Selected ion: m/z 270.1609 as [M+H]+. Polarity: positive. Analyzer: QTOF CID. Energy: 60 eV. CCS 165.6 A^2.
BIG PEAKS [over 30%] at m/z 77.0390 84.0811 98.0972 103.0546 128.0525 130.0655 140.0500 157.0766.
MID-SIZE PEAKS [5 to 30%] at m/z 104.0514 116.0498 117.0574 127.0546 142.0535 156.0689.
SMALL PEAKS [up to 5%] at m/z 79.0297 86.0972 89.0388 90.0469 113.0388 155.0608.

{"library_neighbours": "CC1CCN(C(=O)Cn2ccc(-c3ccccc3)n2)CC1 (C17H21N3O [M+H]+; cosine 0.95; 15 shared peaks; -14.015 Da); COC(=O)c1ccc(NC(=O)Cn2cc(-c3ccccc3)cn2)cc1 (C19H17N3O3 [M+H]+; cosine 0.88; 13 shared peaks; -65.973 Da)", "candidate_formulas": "C16H19N3O (+3.0 ppm), C8H23N5O3S (+5.4 ppm), C10H21F2N3O3 (-5.5 ppm); 12 CHNOPSFCl formulas within 10 ppm", "formula": "C16H19N3O", "smiles": "O=C(Cn1ccc(-c2ccccc2)n1)N1CCCCC1"}
